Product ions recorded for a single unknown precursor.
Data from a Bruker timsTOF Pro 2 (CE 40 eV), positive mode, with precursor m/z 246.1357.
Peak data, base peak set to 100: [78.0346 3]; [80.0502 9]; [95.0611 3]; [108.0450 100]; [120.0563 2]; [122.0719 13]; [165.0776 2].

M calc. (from [M+H]+): 246.1357 - 1.0073 = 245.1284 Da
8 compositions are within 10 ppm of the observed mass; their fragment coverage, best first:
C12H15N5O +3.1 ppm, 100%
C9H16FN5O2 -1.5 ppm, 99%
C10H20N3O2P -3.6 ppm, 99%
C6H17F2N5O3 -6.2 ppm, 98%
The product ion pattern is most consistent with C12H15N5O (mass error +3.1 ppm, RDBE 8).
Fragments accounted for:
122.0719 C6H8N3+, loss of C6H8N2O
108.0450 C6H6NO+, loss of C6H10N4
80.0502 C5H6N+, loss of C7H10N4O
Answer: 5-[(2S)-1-(1-methyl-1H-pyrrole-2-carbonyl)pyrrolidin-2-yl]-1H-1,2,4-triazole; C12H15N5O; Cn1cccc1C(=O)N1CCCC1c1ncn[nH]1
No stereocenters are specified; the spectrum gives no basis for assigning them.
